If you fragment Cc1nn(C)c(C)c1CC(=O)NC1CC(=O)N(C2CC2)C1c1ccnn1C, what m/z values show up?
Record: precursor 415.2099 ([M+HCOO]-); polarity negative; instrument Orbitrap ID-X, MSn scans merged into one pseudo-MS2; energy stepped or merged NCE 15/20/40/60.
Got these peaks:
mz,intensity,formula
41.9985,20,CNO-
44.9979,37,
161.0597,8,
166.0984,3,C8H12N3O-
187.0754,4,
202.0985,16,C11H12N3O-
369.2040,100,C19H25N6O2-
